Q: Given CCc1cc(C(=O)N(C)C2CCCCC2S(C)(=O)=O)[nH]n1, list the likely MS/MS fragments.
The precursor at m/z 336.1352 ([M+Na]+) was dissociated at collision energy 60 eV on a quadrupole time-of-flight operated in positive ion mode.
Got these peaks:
+++, over 30%:
112.1127 [C7H14N+] 123.0548 [C6H7N2O+]
++, 5 to 30%:
82.0642 [C5H8N+] 123.0916 167.0639 167.0702 167.0741 168.0811 182.0968 210.0937
